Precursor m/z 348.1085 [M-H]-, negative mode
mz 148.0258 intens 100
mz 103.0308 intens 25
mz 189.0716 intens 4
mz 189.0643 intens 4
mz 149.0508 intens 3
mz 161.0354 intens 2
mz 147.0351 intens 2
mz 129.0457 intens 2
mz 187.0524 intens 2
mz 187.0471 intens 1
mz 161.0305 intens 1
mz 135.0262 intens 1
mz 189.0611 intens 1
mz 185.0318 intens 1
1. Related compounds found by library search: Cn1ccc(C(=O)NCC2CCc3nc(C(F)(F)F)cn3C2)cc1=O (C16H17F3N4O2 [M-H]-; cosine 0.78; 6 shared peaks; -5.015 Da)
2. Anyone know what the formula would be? C16H14F3N5O
3. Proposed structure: N#Cc1ccc(C(=O)NCC2CCc3nc(C(F)(F)F)cn3C2)nc1
4. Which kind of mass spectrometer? Bruker timsTOF Pro 2
5. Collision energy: 60 eV
6. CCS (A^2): 184.0
